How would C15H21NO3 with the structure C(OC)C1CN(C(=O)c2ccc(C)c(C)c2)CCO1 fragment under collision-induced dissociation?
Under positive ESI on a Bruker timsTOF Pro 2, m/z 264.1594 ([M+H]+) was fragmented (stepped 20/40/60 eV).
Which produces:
m/z 133.066; int 100 / m/z 105.071; int 33 / m/z 77.039; int 9 / m/z 79.055; int 8 / m/z 103.055; int 8 / m/z 264.160; int 5
